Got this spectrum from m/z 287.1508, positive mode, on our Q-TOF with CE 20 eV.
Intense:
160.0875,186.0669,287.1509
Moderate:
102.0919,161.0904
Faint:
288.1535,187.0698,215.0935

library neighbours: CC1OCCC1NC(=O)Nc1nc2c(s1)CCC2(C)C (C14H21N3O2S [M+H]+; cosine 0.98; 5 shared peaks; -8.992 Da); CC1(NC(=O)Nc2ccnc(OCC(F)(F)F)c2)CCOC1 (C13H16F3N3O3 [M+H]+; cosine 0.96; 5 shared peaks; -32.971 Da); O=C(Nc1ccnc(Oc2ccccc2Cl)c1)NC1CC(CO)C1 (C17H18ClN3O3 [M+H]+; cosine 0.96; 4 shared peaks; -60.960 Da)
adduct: [M+H]+
candidate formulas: C7H20ClFN8O (+0.9 ppm), C15H18N4O2 (+1.9 ppm), C11H23FO7 (+2.6 ppm), C12H24F2O3S (+7.3 ppm), C9H23ClN4O4 (+9.6 ppm); 23 CHNOPSFCl formulas within 10 ppm
formula: C15H18N4O2
fragments: 186.0669 C10H8N3O+; 160.0875 C9H10N3+; 102.0919 C5H12NO+
smiles: O=C(NCC1CCOC1)Nc1ccn(-c2ccccc2)n1
